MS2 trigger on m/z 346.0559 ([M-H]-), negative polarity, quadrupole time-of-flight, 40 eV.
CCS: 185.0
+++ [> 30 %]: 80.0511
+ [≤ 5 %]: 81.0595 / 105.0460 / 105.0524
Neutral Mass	347.0633
Formula	C16H18BrN3O
Fragments	81.0595 C5H7N-, 80.0511 C5H6N-
Smiles	Cc1[nH]ccc1C(=O)NC1CCN(c2ccc(Br)cc2)C1
Name	N-[1-(4-bromophenyl)pyrrolidin-3-yl]-2-methyl-1H-pyrrole-3-carboxamide
